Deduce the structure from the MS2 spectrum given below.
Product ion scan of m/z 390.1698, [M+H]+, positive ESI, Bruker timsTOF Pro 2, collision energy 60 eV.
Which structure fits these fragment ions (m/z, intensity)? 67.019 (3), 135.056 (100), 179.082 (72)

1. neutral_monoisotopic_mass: 389.1619
2. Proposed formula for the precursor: C19H25ClN5O2+
3. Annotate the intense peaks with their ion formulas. 179.082 C9H11N2O2+, 135.056 C7H7N2O+, 67.019 C4H3O+
4. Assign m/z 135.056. C7H7N2O+
5. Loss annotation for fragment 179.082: C10H14ClN3
6. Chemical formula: C19H24ClN5O2
7. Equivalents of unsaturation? 10
8. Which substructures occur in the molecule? amide, pyridine, piperidine, pyrazole, aryl chloride
9. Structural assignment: CC1Cc2c(C(=O)N3CCC(Nc4ncccc4Cl)CC3)n[nH]c2C(C)O1
